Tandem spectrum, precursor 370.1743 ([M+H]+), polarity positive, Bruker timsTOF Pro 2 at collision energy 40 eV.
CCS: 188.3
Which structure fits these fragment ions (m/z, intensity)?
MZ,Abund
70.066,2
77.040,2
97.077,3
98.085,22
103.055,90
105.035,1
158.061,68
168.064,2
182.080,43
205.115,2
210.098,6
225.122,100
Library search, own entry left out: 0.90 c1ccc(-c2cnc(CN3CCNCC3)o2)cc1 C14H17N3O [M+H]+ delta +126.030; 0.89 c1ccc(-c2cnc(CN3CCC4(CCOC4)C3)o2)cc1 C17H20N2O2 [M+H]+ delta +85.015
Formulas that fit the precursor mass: C14H28ClN3O6 (+1.0 ppm), C18H22F3N3O2 (+1.7 ppm), C15H24ClN7O2 (-2.6 ppm), C11H19F4N9O (+5.8 ppm); 68 CHNOPSFCl formulas within 10 ppm
What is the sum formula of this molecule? C18H22F3N3O2
What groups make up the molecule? alcohol; tertiary amine; benzene ring; piperazine; trifluoromethyl
What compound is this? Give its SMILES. N1(CC(O)CC(F)(F)F)CCN(Cc2nc(-c3ccccc3)co2)CC1
